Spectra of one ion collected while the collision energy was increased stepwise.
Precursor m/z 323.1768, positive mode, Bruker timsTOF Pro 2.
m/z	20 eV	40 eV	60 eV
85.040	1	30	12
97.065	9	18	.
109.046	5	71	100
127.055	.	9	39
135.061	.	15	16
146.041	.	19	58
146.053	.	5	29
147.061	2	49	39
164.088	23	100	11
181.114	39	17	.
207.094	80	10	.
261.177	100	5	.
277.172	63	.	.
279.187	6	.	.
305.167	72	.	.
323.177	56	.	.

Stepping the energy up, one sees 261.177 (C16H22FN2+) lose its lead to 109.046 (C7H6F+).
ADDUCT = [M+H]+
FORMULA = C17H23FN2O3
SMILES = CCC(CC)(C(=O)O)C(=O)N1CC(N)C(c2ccccc2F)C1
